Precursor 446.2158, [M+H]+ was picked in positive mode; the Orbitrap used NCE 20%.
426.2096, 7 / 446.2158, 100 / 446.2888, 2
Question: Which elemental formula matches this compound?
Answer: C23H26F3N5O
Question: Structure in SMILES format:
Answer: c1ccc(CC(=O)N2CCC(c3nnc4ccc(C(C)(C)C)nn34)CC2)cc1C(F)(F)F
